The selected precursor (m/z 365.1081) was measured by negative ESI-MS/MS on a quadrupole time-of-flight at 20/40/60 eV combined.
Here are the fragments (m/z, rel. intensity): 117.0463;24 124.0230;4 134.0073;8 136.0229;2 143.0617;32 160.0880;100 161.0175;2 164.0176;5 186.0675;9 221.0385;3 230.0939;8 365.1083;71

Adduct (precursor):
[M-H]-
What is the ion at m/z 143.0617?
C9H7N2-
Formula:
C19H18N4O2S
Functional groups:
amide; lactam; thioether; benzene ring; imidazole
Elucidated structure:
CC(NC(=O)CN1C(=O)CSc2ccccc21)c1nc2ccccc2[nH]1
